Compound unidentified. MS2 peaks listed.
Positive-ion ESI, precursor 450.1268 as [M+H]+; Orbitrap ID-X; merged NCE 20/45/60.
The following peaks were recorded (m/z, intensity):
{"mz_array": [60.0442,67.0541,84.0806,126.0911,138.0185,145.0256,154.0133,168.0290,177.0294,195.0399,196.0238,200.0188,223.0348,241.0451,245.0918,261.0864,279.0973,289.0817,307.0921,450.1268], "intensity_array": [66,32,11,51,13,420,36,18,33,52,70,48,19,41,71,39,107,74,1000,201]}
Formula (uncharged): C21H18F3N3O5. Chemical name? Bictegravir. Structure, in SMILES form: O=C(NCc1c(F)cc(F)cc1F)c1cn2c(c(O)c1=O)C(=O)N1C3CCC(C3)OC1C2.
